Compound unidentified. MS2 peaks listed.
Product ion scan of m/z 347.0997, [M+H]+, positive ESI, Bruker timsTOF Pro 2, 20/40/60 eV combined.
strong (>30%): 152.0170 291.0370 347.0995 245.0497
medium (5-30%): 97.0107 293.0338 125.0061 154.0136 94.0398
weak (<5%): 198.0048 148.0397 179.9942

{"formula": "C16H18N4OS2", "smiles": "CC(C)(C)n1cc(-c2nc3sc4c(c3c(=O)[nH]2)CCSC4)cn1", "name": "5-(1-tert-butyl-1H-pyrazol-4-yl)-8,11-dithia-4,6-diazatricyclo[7.4.0.0,2,7]trideca-1(9),2(7),5-trien-3-one"}
